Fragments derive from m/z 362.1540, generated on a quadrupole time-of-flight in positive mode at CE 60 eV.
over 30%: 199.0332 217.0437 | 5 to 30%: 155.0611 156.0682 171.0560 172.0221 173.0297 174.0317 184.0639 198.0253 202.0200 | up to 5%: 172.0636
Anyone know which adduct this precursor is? [M+H]+
Determine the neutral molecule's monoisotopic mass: 361.1460
From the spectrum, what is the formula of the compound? C18H23N3O3S
Elemental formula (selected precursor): C18H24N3O3S+
Fragment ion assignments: 217.0437 C11H9N2OS+; 202.0200 C10H6N2OS+; 199.0332 C11H7N2S+; 198.0253 C11H6N2S+; 173.0297 C10H7NS+; 172.0221 C10H6NS+
Structure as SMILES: Cc1cc(-c2ncccc2NC(=O)N(C)CC2(O)CCOCC2)cs1
